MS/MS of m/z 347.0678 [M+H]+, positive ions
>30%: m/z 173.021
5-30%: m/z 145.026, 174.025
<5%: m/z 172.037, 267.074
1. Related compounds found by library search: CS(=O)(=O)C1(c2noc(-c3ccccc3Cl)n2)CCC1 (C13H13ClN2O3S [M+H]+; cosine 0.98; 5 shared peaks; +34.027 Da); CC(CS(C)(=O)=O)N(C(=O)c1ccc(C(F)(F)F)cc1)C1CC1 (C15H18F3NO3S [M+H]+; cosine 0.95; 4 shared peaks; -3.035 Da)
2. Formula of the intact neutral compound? C14H13F3N2O3S
3. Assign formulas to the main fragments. 267.074 C13H10F3N2O+; 145.026 C7H4F3+
4. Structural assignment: Fc1ccc(-c2nc(C3(S(C)(=O)=O)CCC3)no2)cc1C(F)F
5. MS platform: Bruker timsTOF Pro 2
6. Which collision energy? 40 eV
7. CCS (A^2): 174.3
